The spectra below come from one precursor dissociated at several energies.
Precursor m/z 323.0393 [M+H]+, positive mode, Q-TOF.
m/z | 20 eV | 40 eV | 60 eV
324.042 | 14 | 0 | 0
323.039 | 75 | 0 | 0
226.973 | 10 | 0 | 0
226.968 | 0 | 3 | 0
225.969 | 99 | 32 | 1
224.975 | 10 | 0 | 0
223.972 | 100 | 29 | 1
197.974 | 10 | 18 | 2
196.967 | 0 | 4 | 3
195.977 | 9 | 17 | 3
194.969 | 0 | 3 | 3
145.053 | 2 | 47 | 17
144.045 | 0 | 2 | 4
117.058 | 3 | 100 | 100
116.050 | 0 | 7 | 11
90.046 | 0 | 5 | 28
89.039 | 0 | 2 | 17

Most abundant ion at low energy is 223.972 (C9H7BrNO+); at high energy it is 117.058 (C8H7N+).
fragments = 223.972 C9H7BrNO+; 195.977 C8H7BrN+; 145.053 C9H7NO+; 117.058 C8H7N+; 116.050 C8H6N+
formula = C14H15BrN2O2
smiles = O=C(NC1C2COCC21)c1cc(Br)cnc1C1CC1
name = 5-bromo-2-cyclopropyl-N-[(1R,5S,6R)-3-oxabicyclo[3.1.0]hexan-6-yl]pyridine-3-carboxamide
